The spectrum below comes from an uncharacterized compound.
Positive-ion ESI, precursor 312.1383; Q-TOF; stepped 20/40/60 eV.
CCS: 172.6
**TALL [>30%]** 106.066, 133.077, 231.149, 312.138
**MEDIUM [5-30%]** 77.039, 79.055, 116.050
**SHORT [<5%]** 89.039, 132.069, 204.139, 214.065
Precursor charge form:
[M+H]+
Give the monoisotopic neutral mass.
311.1304
What's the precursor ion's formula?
C14H22N3O3S+
Q: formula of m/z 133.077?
C8H9N2+
Diagnostic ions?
77.039 = phenyl
Formula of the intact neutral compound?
C14H21N3O3S
Tentative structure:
CCC(CC)C(=O)Nc1ccc2c(c1)N(S(N)(=O)=O)CC2
